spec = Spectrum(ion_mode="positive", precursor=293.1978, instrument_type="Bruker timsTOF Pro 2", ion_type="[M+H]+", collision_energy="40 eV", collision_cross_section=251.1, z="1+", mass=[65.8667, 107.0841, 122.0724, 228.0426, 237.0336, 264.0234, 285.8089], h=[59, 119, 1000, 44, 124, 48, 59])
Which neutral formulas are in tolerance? C15H24N4O2 (+2.0 ppm), C14H28O6 (+6.6 ppm), C8H21FN10O (+7.3 ppm), C12H28N4O2S (-9.5 ppm); 10 CHNOPSFCl formulas within 10 ppm
Anyone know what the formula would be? C15H24N4O2
Write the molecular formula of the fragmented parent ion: C15H25N4O2+
Major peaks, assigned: 122.0724 C6H8N3+, 107.0841 C8H11+
SMILES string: COC1(C)CCCN(C(=O)C2CCc3[nH]nnc3C2)CC1
